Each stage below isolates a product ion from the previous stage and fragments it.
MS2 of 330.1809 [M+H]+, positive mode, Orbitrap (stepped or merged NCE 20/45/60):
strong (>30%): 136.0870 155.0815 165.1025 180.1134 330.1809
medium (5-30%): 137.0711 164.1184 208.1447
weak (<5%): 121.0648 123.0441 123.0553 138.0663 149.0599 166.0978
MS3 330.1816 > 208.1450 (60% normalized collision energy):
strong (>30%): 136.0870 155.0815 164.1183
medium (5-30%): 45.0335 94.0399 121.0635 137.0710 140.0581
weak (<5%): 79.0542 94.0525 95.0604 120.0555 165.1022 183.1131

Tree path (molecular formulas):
C18H24N3O3+ -(C7H6O2)-> C11H18N3O+
formula	C18H23N3O3
smiles	CCn1nc(C(C)C)cc1C(=O)N1CCOc2cc(O)ccc2C1
